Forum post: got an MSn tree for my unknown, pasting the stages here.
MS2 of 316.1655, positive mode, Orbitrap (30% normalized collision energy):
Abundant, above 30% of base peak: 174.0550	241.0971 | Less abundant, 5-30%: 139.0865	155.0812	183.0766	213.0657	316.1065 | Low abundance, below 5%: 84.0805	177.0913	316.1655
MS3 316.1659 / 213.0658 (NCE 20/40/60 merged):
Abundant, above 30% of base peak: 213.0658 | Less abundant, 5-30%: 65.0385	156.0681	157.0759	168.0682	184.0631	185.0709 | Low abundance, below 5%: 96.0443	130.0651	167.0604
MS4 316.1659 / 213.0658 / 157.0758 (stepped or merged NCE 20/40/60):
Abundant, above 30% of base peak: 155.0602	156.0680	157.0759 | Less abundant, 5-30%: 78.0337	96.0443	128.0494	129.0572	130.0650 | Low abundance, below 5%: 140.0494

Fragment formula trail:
C17H22N3O3+, minus C5H13NO gives C12H9N2O2+, minus C2O2 gives C10H9N2+
Fragmented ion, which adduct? [M+H]+. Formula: C17H21N3O3. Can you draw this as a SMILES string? CC(O)CNC(=O)c1cccnc1Nc1ccc(OCC)cc1.
